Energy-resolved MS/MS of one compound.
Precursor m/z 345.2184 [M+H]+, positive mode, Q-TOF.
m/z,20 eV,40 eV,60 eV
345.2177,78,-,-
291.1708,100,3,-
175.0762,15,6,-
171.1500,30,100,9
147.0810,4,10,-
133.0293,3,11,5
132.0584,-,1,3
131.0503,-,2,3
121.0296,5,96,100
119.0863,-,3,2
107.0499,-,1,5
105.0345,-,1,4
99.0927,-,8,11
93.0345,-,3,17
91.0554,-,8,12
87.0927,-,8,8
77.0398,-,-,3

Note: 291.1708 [C16H23N2O3+] is the top peak at low CE, replaced by 121.0296 [C7H5O2+] once the energy is high.
Which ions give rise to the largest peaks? 291.1708 C16H23N2O3+, 175.0762 C11H11O2+, 171.1500 C9H19N2O+, 133.0293 C8H5O2+, 121.0296 C7H5O2+, 99.0927 C5H11N2+, 93.0345 C6H5O+, 91.0554 C7H7+
Neutral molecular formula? C20H28N2O3
What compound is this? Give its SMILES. O=C(c1ccccc1OCC1CC1)N1CCN(C2CCOCC2)CC1
